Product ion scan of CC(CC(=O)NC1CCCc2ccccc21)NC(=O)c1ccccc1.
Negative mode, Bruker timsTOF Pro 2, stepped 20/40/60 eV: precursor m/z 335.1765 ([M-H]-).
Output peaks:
BEGIN PEAKS
84.046/4 [C4H6NO-]
120.046/44 [C7H6NO-]
146.061/6 [C9H8NO-]
188.108/31 [C12H14NO-]
205.099/3 [C11H13N2O2-]
214.124/26 [C14H16NO-]
335.177/100 [C21H23N2O2-]
END PEAKS
Collision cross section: 182.0
